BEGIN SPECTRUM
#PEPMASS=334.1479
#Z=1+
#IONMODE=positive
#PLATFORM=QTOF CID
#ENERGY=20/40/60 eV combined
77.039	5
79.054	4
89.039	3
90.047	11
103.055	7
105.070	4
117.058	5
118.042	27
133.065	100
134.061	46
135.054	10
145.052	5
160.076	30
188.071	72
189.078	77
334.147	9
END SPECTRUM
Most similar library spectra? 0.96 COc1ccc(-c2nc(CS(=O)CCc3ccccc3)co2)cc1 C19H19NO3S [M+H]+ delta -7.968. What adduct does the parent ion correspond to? [M+H]+. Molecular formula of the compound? C18H23NO3S. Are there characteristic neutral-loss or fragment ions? 77.039 = phenyl. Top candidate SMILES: C(C1CCCCC1)S(=O)Cc1coc(-c2ccc(OC)cc2)n1.
